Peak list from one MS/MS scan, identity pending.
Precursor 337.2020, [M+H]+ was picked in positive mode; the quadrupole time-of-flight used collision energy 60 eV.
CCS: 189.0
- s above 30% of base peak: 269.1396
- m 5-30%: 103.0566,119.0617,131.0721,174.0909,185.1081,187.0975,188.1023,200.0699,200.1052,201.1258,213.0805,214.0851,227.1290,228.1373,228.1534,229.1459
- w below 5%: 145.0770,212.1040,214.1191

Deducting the [M+H]+ adduct from the precursor gives 337.2020 - 1.0073 = 336.1947 Da.
Mass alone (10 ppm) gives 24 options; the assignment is C20H24N4O, error -0.9 ppm, RDBE 11.
Explaining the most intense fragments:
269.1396 C15H17N4O+, loss of C5H8
227.1290 C13H15N4+, loss of C7H10O
200.0699 C10H8N4O+, loss of C10H17
187.0975 C10H11N4+, loss of C10H14O
174.0909 C11H12NO+, loss of C9H13N3
131.0721 C9H9N+, loss of C11H16N3O
119.0617 C7H7N2+, loss of C13H18N2O
Solution: 2-(cyclopent-2-en-1-yl)-N-(3-{5H,6H,7H,8H,9H-[1,2,4]triazolo[4,3-a]azepin-3-yl}phenyl)acetamide (C20H24N4O), SMILES n1nc(-c2cccc(NC(=O)CC3C=CCC3)c2)n2c1CCCCC2.
